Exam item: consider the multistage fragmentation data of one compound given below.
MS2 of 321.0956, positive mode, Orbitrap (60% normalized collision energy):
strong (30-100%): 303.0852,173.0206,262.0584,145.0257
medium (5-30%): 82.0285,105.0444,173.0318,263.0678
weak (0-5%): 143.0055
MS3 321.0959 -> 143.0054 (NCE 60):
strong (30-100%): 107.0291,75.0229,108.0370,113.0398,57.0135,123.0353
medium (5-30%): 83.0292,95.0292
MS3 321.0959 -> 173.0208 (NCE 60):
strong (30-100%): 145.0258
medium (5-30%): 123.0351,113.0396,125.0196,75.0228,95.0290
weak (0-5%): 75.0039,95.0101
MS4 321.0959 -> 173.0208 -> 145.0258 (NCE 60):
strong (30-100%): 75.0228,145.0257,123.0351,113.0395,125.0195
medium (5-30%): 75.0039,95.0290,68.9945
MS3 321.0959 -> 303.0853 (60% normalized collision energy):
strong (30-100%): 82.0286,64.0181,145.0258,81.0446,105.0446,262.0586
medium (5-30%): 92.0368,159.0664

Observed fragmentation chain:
C15H12F3N4O+ -(C7H8N4)-> C8H4F3O+ -(CO)-> C7H4F3+
C15H12F3N4O+ -(H2O)-> C15H10F3N4+
Q: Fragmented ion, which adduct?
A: [M+H]+
Q: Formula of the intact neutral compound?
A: C15H11F3N4O
Q: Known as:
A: N-{2-METHYL-[1,2,4]TRIAZOLO[1,5-A]PYRIDIN-8-YL}-3-(TRIFLUOROMETHYL)BENZAMIDE
Q: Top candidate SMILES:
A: Cc1nc2c(NC(=O)c3cccc(C(F)(F)F)c3)cccn2n1
